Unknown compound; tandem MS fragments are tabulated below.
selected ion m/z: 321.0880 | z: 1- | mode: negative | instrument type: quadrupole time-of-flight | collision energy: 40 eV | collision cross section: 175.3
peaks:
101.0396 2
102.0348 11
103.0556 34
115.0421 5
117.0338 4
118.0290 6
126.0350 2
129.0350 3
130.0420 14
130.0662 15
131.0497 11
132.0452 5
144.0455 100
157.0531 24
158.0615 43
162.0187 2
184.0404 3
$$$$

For [M-H]- the neutral molecule weighs 321.0880 + 1.0073 = 322.0953.
Formula: C18H14N2O4, -0.2 ppm, RDBE 13 (one of 74 candidates at 10 ppm).
Going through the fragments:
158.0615 C10H8NO-, loss of C8H5NO3
157.0531 C10H7NO-, loss of C8H6NO3
144.0455 C9H6NO-, loss of C9H7NO3
132.0452 C8H6NO-, loss of C10H7NO3
130.0662 C9H8N-, loss of C9H5NO4
118.0290 C7H4NO-, loss of C11H9NO3
102.0348 C7H4N-, loss of C11H9NO4
For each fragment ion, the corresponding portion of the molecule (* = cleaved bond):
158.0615 *Cc1cc(-c2ccccc2)on1
157.0531 *Cc1cc(-c2ccccc2)on1
144.0455 *c1cc(-c2ccccc2)on1
132.0452 *CC(=O)Nc1cccc(*)c1
Final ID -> O=C(Cc1cc(-c2ccccc2)on1)Nc1cccc(C(=O)O)c1 | C18H14N2O4
